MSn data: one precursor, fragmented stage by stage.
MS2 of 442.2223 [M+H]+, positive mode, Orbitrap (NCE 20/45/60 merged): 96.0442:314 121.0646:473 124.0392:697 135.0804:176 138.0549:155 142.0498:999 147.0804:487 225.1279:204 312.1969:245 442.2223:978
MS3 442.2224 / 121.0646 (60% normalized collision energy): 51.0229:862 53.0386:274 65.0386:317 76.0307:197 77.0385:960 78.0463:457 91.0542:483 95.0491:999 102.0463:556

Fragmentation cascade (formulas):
C25H32NO6+, minus C17H23NO5 gives C8H9O+
So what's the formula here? C25H31NO6. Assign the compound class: Lipids and lipid-like molecules > Steroids and steroid derivatives > Pregnane steroids. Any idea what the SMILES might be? CC(=O)OCC(=O)C12N=C(C)OC1CC1C3CCC4=CC(=O)C=CC4(C)C3C(O)CC12C. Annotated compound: Deflazacort.
